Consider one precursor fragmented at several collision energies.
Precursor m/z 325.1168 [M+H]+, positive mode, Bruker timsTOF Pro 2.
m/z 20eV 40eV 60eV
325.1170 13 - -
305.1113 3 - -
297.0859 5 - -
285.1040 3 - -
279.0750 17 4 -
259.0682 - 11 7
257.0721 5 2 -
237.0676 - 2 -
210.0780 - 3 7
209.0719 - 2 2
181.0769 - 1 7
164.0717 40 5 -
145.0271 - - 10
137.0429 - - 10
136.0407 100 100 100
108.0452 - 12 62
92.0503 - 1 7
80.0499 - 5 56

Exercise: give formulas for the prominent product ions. 279.0750 C14H10F3N2O+, 259.0682 C14H9F2N2O+, 164.0717 C9H10NO2+, 136.0407 C7H6NO2+, 80.0499 C5H6N+
Molecular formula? C16H15F3N2O2
Resolved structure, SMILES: CCOc1nc(C)ccc1C(=O)Nc1ccccc1C(F)(F)F
Library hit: 2-ethoxy-6-methyl-N-[2-(trifluoromethyl)phenyl]pyridine-3-carboxamide
